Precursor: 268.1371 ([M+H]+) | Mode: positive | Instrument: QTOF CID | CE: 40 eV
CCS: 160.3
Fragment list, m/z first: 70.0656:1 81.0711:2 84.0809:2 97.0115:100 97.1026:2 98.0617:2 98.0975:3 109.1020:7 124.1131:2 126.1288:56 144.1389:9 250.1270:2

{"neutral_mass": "267.1293", "precursor_ion": "C14H22NO2S+", "fragments": "144.1389 C8H18NO+; 126.1288 C8H16N+; 97.0115 C5H5S+", "formula": "C14H21NO2S", "rdbe": "5", "groups": "amide; alcohol; thiophene", "smiles": "CC1(C)CC(O)CCN(C(=O)Cc2ccsc2)C1"}
